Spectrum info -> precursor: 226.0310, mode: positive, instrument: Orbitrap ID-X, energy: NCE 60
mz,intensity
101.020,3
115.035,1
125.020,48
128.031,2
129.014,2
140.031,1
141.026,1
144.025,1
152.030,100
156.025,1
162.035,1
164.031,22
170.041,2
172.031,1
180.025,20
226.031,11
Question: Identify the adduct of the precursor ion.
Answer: [M+H]+
Question: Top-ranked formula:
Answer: C10H5F2NO3
Question: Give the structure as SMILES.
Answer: O=C(O)c1c[nH]c2cc(F)c(F)cc2c1=O
